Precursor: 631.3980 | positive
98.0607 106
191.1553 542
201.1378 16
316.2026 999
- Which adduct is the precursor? [2M+H]+
- Identify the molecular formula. C18H25N3O2
- Candidate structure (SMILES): Cc1ccc(N2CCCCC2)cc1NC(=O)C1CCCC(=O)N1
- Instrument: Bruker timsTOF Pro 2
- Which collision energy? 60 eV
- CCS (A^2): 239.4
